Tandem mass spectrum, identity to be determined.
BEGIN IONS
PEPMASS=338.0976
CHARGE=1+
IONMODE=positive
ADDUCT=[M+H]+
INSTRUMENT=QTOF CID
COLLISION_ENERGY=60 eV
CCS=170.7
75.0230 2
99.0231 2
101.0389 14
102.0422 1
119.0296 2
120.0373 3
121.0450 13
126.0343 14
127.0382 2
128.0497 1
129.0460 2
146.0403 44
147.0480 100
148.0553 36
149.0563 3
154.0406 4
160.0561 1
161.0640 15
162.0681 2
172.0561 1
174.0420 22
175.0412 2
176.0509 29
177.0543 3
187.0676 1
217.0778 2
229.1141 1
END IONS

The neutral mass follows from [M+H]+ as 338.0976 - 1.0073 = 337.0903 Da.
Of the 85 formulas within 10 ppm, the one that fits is C15H16FN3O3S (+2.0 ppm, RDBE 9).
So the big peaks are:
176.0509 C10H7FNO+, loss of C5H10N2O2S
146.0403 C9H5FN+, loss of C6H12N2O3S
126.0343 C9H4N+, loss of C6H13FN2O3S
These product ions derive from C1CN(C(=O)c2ccc(F)c3ccncc23)CC1CS(N)(=O)=O, molecular formula C15H16FN3O3S.
